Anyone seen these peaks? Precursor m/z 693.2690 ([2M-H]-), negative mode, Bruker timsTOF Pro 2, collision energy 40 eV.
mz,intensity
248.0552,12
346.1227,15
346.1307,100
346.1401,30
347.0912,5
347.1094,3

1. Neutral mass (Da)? 347.1367
2. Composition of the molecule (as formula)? C16H23F2NO3S
